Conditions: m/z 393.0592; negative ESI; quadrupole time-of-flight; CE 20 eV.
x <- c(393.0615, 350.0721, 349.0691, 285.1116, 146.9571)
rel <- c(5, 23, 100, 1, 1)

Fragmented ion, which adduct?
[M-H]-
Which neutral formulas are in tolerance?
C15H18ClF2N2O4P (+1.0 ppm), C10H20Cl2N4O8 (+1.7 ppm), C17H18N2O5S2 (+1.9 ppm), C18H14F3N2O3P (-7.5 ppm), C20H12F2N4OS (-8.9 ppm); 220 CHNOPSFCl formulas within 10 ppm
Chemical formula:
C17H18N2O5S2
Key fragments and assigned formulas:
349.0691 C16H17N2O3S2-
Translate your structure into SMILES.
Cc1cccc(C(=O)N2CCCC2)c1NS(=O)(=O)c1csc(C(=O)O)c1
